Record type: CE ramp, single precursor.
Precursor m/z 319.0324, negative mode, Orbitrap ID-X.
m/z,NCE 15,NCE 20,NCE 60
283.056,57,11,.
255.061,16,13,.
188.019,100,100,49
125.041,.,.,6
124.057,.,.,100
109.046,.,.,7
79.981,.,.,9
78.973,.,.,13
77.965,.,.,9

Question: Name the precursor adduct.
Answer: [M+Cl]-
Question: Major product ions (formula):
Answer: 283.056 C12H12FN2O3S-; 255.061 C11H12FN2O2S-; 188.019 C7H7FNO2S-; 78.973 HNO2S-
Question: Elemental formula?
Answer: C12H13FN2O3S
Question: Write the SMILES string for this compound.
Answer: Cc1c(F)cccc1S(=O)(=O)NCCc1cnoc1
